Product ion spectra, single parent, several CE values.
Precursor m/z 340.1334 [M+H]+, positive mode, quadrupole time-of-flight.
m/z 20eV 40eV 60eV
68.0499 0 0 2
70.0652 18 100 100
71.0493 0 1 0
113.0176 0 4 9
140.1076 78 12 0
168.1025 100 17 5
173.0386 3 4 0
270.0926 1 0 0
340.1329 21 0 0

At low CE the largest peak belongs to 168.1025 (C9H14NO2+); by high CE, 70.0652 (C4H8N+) is largest.
Write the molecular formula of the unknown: C15H21N3O4S. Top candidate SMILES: COC(=O)Cc1csc(NC(=O)C2CCCN2C(=O)C(C)C)n1.
